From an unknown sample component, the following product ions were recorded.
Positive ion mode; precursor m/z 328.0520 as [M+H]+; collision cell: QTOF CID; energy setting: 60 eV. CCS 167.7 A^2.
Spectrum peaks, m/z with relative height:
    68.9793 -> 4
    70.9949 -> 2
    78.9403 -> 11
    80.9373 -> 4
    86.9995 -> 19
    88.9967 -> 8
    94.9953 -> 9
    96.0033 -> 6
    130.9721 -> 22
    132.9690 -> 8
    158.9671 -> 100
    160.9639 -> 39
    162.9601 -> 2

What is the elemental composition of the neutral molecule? C13H14ClN3O3S
Enter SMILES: Cc1noc(C2COCCN2C(=O)c2scc(C)c2Cl)n1
